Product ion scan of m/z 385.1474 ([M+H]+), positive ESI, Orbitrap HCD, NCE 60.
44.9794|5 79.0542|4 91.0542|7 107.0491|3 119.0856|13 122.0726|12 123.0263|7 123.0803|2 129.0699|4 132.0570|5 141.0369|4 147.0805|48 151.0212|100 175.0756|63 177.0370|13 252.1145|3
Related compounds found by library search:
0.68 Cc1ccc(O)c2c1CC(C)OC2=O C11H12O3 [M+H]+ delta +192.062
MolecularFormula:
C22H24O4S
Which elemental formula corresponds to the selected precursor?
C22H25O4S+
In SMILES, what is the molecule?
CSc1ccc(C(=O)C=Cc2cc(C)c(OC(C)(C)C(=O)O)c(C)c2)cc1
Substance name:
Elafibranor
